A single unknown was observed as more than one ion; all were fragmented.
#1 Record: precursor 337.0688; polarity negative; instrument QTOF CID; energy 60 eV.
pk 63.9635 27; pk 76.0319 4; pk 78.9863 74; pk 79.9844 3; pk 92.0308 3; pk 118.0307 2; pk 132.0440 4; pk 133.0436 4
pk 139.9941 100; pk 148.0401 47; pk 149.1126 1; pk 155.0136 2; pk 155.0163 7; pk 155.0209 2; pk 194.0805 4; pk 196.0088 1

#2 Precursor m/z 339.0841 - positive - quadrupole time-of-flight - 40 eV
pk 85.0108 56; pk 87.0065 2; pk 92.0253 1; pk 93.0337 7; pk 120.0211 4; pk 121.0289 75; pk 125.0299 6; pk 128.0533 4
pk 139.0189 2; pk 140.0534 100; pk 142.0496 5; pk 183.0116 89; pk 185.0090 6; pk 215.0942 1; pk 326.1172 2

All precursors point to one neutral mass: 338.0761 from 337.0688 as [M-H]-; 338.0768 from 339.0841 as [M+H]+.
FORMULA	C15H18N2O3S2
FRAGMENTS	from the [M-H]- precursor, 155.0163 C7H7O2S-; 139.9941 C6H4O2S-; 78.9863 CH3O2S-; 76.0319 C6H4-; 63.9635 O2S-
SMILES	CS(=O)(=O)c1ccc(C(=O)NCCc2csc(CC)n2)cc1
